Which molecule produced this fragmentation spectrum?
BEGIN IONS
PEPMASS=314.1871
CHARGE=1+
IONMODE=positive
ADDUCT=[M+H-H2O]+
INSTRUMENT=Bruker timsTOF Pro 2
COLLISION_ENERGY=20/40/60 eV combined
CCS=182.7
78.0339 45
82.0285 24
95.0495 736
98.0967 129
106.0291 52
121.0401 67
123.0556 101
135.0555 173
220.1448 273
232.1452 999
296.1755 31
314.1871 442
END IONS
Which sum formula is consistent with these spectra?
C18H25N3O3
Structure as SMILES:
CCC(O)CN1CCN(C(=O)C(C)Oc2ccccc2C#N)CC1
